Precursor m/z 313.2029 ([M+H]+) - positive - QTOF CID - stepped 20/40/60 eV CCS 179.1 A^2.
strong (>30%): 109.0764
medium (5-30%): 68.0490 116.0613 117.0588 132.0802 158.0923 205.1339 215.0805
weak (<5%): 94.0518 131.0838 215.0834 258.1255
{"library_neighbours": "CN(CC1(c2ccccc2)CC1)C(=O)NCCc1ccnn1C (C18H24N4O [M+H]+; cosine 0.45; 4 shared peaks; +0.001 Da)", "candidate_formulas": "C10H26ClFN8 (+1.0 ppm), C18H24N4O (+2.0 ppm), C16H29N2O2P (-3.3 ppm), C17H29ClN2O (-3.9 ppm), C13H30FN2O3P (-7.0 ppm); 20 CHNOPSFCl formulas within 10 ppm", "formula": "C18H24N4O", "rdbe": "9", "smiles": "CC(c1cnn(C)c1)N(C)C(=O)NCc1ccc2c(c1)CCC2"}
